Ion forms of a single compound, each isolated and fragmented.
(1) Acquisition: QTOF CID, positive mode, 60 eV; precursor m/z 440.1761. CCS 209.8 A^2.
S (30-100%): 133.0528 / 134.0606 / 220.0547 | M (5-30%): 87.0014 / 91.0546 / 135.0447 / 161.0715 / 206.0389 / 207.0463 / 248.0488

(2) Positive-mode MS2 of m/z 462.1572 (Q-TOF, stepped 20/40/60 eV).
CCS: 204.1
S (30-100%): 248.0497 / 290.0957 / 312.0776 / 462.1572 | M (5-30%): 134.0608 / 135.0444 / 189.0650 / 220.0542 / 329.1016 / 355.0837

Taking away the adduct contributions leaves 439.1688 from 440.1761 as [M+H]+; 439.1680 from 462.1572 as [M+Na]+.
Formula: C22H25N5O3S
Fragments: from the [M+H]+ precursor, 220.0547 C10H10N3OS+; 206.0389 C9H8N3OS+; 161.0715 C9H9N2O+; 134.0606 C8H8NO+; 91.0546 C7H7+
Smiles: COc1ccc(-c2nnc(SCC(=O)NC(=O)NCc3ccccc3)n2C(C)C)cc1
